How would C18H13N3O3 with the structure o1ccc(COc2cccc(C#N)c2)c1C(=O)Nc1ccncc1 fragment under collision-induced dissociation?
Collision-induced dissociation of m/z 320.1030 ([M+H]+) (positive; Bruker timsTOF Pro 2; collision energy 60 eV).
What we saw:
79.043; 34
81.034; 47
96.045; 161
105.046; 27
108.022; 59
109.029; 82
115.055; 48
116.052; 25
121.040; 999
129.058; 55
130.066; 67
134.048; 46
145.077; 142
172.064; 44
173.072; 222
201.067; 54
CCS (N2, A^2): 171.7
